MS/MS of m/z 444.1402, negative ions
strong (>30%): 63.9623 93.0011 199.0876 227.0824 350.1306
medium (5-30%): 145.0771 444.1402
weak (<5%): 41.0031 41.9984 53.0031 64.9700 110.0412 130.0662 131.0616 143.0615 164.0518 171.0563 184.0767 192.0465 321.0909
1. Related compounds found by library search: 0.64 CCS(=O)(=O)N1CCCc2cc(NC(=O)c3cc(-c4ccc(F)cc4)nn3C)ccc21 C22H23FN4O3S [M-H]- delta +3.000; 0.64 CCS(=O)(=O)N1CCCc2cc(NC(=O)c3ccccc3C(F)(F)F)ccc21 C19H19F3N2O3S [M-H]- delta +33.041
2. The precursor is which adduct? [M-H]-
3. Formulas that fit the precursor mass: C22H24FN3O4S (+0.7 ppm), C16H25FN7O3PS (+3.0 ppm), C13H23F4N9S2 (+4.7 ppm); 115 CHNOPSFCl formulas within 5 ppm
4. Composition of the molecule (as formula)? C22H24FN3O4S
5. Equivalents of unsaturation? 12
6. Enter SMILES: c1cc(F)ccc1N1CC(C(=O)Nc2ccc3c(c2)CCCN3S(=O)(=O)CC)CC1=O
7. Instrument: Orbitrap ID-X, MSn scans merged into one pseudo-MS2
8. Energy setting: stepped or merged NCE 15/20/30/40/60
